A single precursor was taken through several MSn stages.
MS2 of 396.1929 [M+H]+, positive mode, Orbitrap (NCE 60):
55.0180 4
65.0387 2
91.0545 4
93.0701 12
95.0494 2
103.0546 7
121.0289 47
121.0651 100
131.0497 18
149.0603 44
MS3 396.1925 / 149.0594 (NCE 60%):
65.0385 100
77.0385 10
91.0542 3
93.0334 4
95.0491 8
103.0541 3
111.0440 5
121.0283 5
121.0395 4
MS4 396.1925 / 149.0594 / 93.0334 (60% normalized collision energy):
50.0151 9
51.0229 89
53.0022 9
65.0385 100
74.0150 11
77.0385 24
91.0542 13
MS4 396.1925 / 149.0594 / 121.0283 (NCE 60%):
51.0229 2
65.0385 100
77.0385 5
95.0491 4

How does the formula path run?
C22H26N3O4+, minus C13H17N3O2 gives C9H9O2+, minus C3H4O gives C6H5O+
C22H26N3O4+, minus C13H17N3O2 gives C9H9O2+, minus C2H4 gives C7H5O2+
State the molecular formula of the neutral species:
C22H25N3O4
Propose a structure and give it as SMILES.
CCOc1ccccc1C(=O)N1CCCC1C(=O)Nc1cccc(C(=O)NC)c1
